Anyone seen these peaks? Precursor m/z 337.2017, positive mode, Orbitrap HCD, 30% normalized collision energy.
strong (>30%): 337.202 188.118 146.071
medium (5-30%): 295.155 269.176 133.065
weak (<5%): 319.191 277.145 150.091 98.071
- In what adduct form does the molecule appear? [M+H]+
- In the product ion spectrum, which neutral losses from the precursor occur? C3H6 (propene) to 295.155
- Formula: C20H24N4O
- DBE: 11
- Contained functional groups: amide; benzene ring; pyridine; imidazole
- Give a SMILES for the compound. c1ccnc2c1nc(CCNC(=O)c1cc(C)cc(C)c1)n2C(C)C
- Proper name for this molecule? 3,5-DIMETHYL-N-{2-[3-(PROPAN-2-YL)-3H-IMIDAZO[4,5-B]PYRIDIN-2-YL]ETHYL}BENZAMIDE
